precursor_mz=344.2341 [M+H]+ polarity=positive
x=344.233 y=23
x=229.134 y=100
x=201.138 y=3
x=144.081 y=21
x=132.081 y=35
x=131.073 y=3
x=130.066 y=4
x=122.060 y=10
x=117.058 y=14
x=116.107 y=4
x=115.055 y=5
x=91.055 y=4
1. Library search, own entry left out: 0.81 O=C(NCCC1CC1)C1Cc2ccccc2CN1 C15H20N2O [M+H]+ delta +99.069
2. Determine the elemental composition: C20H29N3O2
3. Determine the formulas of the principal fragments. 229.134 C14H17N2O+; 144.081 C10H10N+; 132.081 C9H10N+
4. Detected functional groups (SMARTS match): lactam, alcohol, tertiary amine, aniline nitrogen, benzene ring, piperidine
5. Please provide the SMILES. C=CCN1CCC(Nc2ccccc2CN2CCC(CO)CC2)C1=O
6. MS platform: Bruker timsTOF Pro 2
7. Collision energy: stepped 20/40/60 eV
8. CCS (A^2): 182.3
